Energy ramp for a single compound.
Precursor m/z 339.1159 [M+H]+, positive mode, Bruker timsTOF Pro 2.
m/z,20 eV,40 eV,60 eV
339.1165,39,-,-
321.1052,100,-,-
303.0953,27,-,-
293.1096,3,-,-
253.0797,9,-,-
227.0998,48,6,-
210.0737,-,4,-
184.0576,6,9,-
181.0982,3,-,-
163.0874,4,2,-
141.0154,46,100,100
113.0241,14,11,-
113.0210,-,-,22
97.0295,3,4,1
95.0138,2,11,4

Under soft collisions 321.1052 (C16H15F2N2O3+) leads; under hard collisions 141.0154 (C7H3F2O+) leads.
- What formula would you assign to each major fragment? 321.1052 C16H15F2N2O3+, 303.0953 C16H13F2N2O2+, 227.0998 C11H13F2N2O+, 141.0154 C7H3F2O+, 113.0210 C6H3F2+
- what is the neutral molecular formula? C16H16F2N2O4
- Structure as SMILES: O=C(c1c(F)cccc1F)N1CCN(C(=O)C2(C(=O)O)CC2)CC1
